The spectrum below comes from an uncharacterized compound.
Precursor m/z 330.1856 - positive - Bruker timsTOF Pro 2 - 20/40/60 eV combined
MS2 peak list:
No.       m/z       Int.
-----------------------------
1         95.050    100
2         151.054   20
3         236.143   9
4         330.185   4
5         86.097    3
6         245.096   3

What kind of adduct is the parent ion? [M+H]+
What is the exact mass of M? 329.1773
What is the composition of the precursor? C15H28N3O3S+
Fragment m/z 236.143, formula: C9H22N3O2S+
Chemical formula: C15H27N3O3S
double_bond_equivalents: 4
Proposed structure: C1CCCCN1S(=O)(=O)N(CCN(C)C)Cc1ccc(C)o1
